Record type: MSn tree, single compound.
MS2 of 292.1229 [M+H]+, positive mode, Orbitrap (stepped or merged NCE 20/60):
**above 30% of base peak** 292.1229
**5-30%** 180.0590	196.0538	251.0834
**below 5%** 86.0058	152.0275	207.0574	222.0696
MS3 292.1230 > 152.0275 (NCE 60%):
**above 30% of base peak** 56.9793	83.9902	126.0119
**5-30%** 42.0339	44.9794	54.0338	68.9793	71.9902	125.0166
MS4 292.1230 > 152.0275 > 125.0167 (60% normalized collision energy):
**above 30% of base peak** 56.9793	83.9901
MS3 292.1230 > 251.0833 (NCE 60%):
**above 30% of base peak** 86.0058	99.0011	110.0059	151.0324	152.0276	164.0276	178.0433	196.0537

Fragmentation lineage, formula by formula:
C13H18N5OS+ -(C3H5)-> C10H13N5OS+
- Write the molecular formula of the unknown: C13H17N5OS
- 2D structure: c1sc(N2CCOCC2)nc1-c1nnc2n1CCCC2
